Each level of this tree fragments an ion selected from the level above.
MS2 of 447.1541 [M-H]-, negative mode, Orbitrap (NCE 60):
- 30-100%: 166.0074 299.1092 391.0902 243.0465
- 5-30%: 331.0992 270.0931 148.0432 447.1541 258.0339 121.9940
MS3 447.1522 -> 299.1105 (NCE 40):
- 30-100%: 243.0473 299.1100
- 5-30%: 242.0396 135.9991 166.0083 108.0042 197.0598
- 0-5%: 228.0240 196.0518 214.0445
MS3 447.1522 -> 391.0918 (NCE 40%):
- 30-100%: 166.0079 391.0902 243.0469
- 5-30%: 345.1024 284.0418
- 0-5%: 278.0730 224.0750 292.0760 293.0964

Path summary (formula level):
C21H27N4O3S2- -(C4H8)-> C17H19N4O3S2-
{"formula": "C21H28N4O3S2", "smiles": "n1(C(C)(C)C)nc2c(c1NC(=O)c1ccc(S(=O)(=O)N3CCCCC3)cc1)CSC2"}
